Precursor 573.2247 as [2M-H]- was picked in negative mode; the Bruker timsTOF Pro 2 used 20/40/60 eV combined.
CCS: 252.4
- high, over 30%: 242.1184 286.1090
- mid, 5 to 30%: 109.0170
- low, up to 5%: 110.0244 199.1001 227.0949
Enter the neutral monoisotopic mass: 287.1158. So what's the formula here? C16H17NO4. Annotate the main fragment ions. 286.1090 C16H16NO4-; 242.1184 C15H16NO2-; 110.0244 C5H4NO2-; 109.0170 C5H3NO2-. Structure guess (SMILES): o1cc(C(=O)O)cc1C(=O)NC(C)(C)c1cccc(C)c1.
